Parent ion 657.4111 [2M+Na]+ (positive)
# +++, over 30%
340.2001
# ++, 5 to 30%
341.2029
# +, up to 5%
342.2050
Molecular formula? C18H27N3O2
Write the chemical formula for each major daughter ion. 340.2001 C18H27N3NaO2+
MS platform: Bruker timsTOF Pro 2
Collision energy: 60 eV
Collision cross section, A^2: 271.2
